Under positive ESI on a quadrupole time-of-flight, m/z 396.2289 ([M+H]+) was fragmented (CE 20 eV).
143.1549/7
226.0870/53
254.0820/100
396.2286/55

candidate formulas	C23H29N3O3 (+1.9 ppm), C11H29F4N9S (+3.4 ppm), C23H32ClF2N (+6.3 ppm), C13H30ClF4N7 (+7.3 ppm); 53 CHNOPSFCl formulas within 10 ppm
formula	C23H29N3O3
precursor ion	C23H30N3O3+
fragments	254.0820 C15H12NO3+, 226.0870 C14H12NO2+, 143.1549 C8H19N2+
groups	amide, tertiary amine, benzene ring, pyrrolidine, furan
smiles	CCN(CC)C1CCN(C(=O)C2Cc3ccccc3CN2C(=O)c2ccco2)C1
